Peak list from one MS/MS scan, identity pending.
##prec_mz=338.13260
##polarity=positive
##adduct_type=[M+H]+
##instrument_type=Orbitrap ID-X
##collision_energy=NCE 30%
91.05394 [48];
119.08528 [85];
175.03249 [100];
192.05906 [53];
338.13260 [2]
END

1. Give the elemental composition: C19H19N3OS
2. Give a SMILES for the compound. CCC(C(=O)NCc1nccnc1-c1cccs1)c1ccccc1
